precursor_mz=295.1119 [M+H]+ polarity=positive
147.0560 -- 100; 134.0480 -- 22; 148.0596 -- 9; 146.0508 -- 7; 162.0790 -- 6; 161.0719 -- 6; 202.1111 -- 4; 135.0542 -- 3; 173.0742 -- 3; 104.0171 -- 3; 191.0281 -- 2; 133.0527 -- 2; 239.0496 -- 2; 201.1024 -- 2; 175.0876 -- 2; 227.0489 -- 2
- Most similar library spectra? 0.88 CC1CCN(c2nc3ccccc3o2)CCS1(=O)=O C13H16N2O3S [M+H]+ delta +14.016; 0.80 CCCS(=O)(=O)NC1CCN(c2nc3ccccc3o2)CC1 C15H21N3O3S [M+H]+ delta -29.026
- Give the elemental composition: C14H18N2O3S
- Annotated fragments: 162.0790 C9H10N2O+, 147.0560 C8H7N2O+, 134.0480 C7H6N2O+
- Top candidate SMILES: CC1(C)CCN(c2nc3ccccc3o2)CCS1(=O)=O
- Proper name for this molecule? 4-(1,3-benzoxazol-2-yl)-7,7-dimethyl-1lambda6,4-thiazepane-1,1-dione
- MS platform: Bruker timsTOF Pro 2
- Which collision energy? 40 eV
- CCS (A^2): 164.3
